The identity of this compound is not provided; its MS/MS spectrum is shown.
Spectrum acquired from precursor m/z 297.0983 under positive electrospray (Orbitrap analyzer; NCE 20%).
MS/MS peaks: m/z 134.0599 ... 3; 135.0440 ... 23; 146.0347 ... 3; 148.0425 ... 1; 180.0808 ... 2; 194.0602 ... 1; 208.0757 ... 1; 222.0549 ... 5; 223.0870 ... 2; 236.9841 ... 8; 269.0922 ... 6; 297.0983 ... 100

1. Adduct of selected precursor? [M+H]+
2. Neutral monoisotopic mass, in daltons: 296.0909
3. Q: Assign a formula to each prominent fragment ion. 146.0347 C7H4N3O+; 135.0440 C8H7O2+
4. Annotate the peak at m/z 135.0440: C8H7O2+
5. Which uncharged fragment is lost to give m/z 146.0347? C8H9NO2
6. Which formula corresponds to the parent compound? C15H12N4O3
7. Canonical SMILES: O=C(O)c1cccc(CNC(=O)c2ccc3n[nH]nc3c2)c1
